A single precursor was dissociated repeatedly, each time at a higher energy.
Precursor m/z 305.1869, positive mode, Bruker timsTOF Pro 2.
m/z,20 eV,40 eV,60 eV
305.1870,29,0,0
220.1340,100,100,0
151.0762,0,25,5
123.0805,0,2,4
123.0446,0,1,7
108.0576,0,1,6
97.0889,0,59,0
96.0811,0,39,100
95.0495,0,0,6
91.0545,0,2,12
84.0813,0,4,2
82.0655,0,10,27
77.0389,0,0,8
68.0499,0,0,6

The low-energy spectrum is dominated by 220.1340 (C13H18NO2+), the high-energy spectrum by 96.0811 (C6H10N+).
1. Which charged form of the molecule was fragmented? [M+H]+
2. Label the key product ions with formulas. 220.1340 C13H18NO2+; 151.0762 C9H11O2+; 97.0889 C6H11N+; 96.0811 C6H10N+; 91.0545 C7H7+; 82.0655 C5H8N+
3. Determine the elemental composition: C17H24N2O3
4. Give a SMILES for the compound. COc1ccc(OCCN2CCCC2C(=O)NC2CC2)cc1
